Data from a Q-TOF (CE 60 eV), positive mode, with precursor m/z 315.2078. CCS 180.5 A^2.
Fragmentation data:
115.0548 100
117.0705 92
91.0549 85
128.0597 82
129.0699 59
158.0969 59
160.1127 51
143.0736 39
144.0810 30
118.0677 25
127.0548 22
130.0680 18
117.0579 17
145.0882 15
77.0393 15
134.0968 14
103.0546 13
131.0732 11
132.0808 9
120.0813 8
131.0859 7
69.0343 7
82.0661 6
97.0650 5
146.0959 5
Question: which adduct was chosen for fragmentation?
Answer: [M+H]+
Question: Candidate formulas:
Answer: C16H27FN2O3 (-0.2 ppm), C18H31ClO2 (-2.3 ppm), C19H26N2O2 (+3.5 ppm), C16H30ClF3 (+5.4 ppm), C24H26 (-9.3 ppm); 19 CHNOPSFCl formulas within 10 ppm
Question: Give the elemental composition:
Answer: C19H26N2O2
Question: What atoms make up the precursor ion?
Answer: C19H27N2O2+
Question: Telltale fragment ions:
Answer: 91.0549 = benzyl/tropylium, 77.0393 = phenyl
Question: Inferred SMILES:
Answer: C=C(C)C1OCCC1C(=O)NC1CCN(C)C1c1ccccc1
